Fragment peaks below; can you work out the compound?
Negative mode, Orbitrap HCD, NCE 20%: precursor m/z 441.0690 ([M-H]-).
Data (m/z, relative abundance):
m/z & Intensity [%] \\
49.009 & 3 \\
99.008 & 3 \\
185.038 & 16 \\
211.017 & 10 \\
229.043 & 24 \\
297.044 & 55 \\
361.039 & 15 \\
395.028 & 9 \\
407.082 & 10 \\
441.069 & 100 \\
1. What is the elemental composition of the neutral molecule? C20H18N4O4S2
2. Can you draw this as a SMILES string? O(CC)C(=O)Cc1csc(NC(=O)c2sc3nc4ccc(OC)cc4cc3c2N)n1
